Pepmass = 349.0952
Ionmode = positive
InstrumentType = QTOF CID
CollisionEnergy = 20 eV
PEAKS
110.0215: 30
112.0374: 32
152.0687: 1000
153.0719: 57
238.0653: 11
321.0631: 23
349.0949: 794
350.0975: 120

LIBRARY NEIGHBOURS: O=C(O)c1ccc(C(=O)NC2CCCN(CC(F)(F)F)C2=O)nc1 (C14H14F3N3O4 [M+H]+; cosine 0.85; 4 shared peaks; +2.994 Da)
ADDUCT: [M+H]+
FORMULA: C13H15F3N4O2S
FRAGMENTS: 152.0687 C6H9F3N+; 112.0374 C3H5F3N+; 110.0215 C3H3F3N+
SMILES: N#Cc1cc(S(N)(=O)=O)ccc1NC1CCN(CC(F)(F)F)C1
NAME: 3-cyano-4-{[1-(2,2,2-trifluoroethyl)pyrrolidin-3-yl]amino}benzene-1-sulfonamide
